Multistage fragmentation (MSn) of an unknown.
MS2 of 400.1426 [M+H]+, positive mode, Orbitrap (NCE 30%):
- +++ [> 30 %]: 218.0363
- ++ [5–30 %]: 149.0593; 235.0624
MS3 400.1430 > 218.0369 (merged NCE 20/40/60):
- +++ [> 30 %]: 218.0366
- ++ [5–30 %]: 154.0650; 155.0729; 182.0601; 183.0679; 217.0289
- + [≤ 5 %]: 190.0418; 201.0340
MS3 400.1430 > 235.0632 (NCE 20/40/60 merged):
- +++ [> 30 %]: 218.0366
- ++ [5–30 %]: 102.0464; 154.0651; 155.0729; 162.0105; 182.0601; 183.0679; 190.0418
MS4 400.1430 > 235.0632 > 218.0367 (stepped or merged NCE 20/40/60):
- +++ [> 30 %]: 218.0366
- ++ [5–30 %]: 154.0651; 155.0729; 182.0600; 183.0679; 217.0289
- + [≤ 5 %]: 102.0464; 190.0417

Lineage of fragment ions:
C21H23ClN3O3+ -(C9H14N2O2)-> C12H9ClNO+
C21H23ClN3O3+ -(C9H11NO2)-> C12H12ClN2O+ -(H3N)-> C12H9ClNO+
- State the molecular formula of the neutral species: C21H22ClN3O3
- Assigned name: 8'-CHLORO-1-(4-ETHOXYBENZOYL)-3',4'-DIHYDRO-1'H-SPIRO[PIPERIDINE-4,2'-QUINAZOLIN]-4'-ONE
- Predicted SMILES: CCOc1ccc(C(=O)N2CCC3(CC2)NC(=O)c2cccc(Cl)c2N3)cc1
